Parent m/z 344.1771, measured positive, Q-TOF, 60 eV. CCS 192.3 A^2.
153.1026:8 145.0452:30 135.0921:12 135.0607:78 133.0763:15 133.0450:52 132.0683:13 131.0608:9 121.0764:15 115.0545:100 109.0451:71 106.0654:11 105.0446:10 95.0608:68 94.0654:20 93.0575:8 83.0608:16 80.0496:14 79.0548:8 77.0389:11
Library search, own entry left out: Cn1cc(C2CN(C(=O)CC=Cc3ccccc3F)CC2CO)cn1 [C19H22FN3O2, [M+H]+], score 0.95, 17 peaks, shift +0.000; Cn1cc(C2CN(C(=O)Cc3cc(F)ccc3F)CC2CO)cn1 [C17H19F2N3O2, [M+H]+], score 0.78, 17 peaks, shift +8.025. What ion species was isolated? [M+H]+. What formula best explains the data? C19H22FN3O2. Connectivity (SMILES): Cn1cc(C2CN(C(=O)CC=Cc3ccc(F)cc3)CC2CO)cn1.
